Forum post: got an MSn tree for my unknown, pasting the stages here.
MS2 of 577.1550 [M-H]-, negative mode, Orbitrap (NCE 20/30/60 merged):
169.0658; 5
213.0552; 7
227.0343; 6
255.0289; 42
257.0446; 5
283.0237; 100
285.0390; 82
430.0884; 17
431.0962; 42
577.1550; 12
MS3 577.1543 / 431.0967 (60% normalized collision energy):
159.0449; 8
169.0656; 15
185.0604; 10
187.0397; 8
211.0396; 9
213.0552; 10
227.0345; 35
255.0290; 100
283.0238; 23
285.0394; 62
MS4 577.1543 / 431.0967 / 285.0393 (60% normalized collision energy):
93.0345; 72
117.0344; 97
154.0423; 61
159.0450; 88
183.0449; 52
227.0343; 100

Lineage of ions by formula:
C27H29O14-, minus C6H10O4 gives C21H19O10-, minus C6H10O4 gives C15H9O6-
Q: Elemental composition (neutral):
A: C27H30O14
Q: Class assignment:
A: Flavonoid glycosides
Q: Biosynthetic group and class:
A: Shikimates and Phenylpropanoids / Flavonoids
Q: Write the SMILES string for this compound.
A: c1(-c2oc3cc(OC4OC(C)C(O)C(O)C4O)cc(O)c3c(=O)c2OC2OC(C)C(O)C(O)C2O)ccc(O)cc1
Q: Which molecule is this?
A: Kaempferitrin
